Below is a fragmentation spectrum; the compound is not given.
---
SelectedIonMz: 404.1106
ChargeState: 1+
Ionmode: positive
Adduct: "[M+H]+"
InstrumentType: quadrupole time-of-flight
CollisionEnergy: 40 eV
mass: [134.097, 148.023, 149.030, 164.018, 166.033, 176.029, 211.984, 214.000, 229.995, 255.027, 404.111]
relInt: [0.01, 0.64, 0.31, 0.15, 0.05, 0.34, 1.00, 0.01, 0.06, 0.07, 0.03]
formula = C19H21N3O3S2
smiles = CCc1ccccc1NC(=O)CN(C)S(=O)(=O)c1ccc2nc(C)sc2c1
